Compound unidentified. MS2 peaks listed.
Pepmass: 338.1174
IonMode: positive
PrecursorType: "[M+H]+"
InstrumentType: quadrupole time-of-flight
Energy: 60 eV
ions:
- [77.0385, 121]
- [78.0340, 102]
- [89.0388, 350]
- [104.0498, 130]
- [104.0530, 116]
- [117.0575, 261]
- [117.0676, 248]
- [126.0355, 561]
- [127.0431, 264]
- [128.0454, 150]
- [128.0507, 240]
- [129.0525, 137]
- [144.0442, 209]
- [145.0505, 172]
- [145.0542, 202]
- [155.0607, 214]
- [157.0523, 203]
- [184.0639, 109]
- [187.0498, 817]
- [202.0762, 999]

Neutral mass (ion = [M+H]+): 338.1174 - 1.0073 = 337.1101 Da.
Mass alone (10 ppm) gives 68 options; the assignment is C15H19N3O4S, error +1.5 ppm, RDBE 8.
Peak-by-peak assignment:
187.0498 C10H7N2O2+, loss of C5H13NO2S
155.0607 C10H7N2+, loss of C5H13NO4S
144.0442 C9H6NO+, loss of C6H14N2O3S
128.0507 C9H6N+, loss of C6H14N2O4S
126.0355 C9H4N+, loss of C6H16N2O4S
117.0575 C8H7N+, loss of C7H13N2O4S
77.0385 C6H5+, loss of C9H15N3O4S; phenyl
Fragment-to-structure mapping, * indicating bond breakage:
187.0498 *NC(=O)c1cc(O)nc2ccc(*)cc12
144.0442 *c1ccc2nc(O)cc(*)c2c1
Match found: C15H19N3O4S / c1c(O)nc2ccc(S(=O)(=O)N(CC)CC)cc2c1C(=O)NC
